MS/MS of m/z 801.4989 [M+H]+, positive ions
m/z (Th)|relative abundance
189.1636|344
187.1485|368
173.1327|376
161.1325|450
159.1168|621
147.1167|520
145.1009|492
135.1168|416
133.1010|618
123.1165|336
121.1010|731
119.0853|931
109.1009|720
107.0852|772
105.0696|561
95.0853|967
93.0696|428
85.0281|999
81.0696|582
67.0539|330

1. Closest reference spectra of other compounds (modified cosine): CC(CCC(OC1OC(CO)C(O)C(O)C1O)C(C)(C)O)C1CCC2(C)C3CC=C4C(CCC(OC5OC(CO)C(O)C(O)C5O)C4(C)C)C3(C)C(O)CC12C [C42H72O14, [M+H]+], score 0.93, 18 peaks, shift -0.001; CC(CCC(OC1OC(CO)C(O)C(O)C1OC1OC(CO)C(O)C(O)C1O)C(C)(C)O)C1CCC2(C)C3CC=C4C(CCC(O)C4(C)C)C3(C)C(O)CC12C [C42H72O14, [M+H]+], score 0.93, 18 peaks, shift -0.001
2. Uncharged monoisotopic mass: 800.4922
3. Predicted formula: C42H72O14
4. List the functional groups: alcohol, glycoside, steroid-type tetracycle
5. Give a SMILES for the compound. C1(O)C(CO)OC(OCC2OC(OC3CCC4C(=CCC5C4(C)C(O)CC4(C)C(C(C)CCC(O)C(C)(C)O)CCC54C)C3(C)C)C(O)C(O)C2O)C(O)C1O
6. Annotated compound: Mogroside II-A2
7. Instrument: Orbitrap ID-X
8. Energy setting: NCE 60%
